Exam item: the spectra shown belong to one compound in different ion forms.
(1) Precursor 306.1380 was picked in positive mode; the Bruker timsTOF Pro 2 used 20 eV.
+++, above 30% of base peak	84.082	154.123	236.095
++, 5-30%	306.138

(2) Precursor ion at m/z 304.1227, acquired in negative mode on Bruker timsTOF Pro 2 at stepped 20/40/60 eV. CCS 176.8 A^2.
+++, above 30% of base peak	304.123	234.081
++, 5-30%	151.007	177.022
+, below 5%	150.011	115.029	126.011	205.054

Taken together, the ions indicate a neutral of 305.1307 from 306.1380 as [M+H]+; 305.1300 from 304.1227 as [M-H]-.
Formula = C16H20ClN3O
Fragments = from the [M-H]- precursor, 234.081 C12H13ClN3-, 177.022 C9H6ClN2-, 151.007 C7H4ClN2-, 150.011 C8H5ClN-, 115.029 C7H3N2-
Smiles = CCCC(=O)N1CCC(Nc2cccc(Cl)c2C#N)CC1
